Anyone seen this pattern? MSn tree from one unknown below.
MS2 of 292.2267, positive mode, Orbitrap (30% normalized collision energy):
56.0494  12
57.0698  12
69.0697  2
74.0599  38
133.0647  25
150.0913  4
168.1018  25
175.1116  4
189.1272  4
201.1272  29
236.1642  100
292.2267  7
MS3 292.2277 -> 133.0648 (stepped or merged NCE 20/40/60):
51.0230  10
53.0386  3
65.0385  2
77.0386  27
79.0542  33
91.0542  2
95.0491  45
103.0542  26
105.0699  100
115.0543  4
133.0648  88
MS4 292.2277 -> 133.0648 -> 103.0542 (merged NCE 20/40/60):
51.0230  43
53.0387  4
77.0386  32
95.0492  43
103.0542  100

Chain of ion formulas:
C18H30NO2+ -(C9H21NO)-> C9H9O+ -(CH2O)-> C8H7+
adduct: [M+H]+
formula: C18H29NO2
class: Benzenoids > Phenol ethers
smiles: C(O)(CNC(C)(C)C)COc1ccccc1C1CCCC1
name: penbutolol
